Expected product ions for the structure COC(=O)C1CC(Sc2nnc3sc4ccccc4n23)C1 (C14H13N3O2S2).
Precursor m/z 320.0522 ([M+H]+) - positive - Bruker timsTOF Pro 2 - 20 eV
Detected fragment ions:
mz 320.053 intens 100
mz 113.060 intens 80
mz 288.026 intens 71
mz 208.000 intens 40
mz 81.034 intens 35
mz 71.049 intens 9
mz 85.065 intens 5
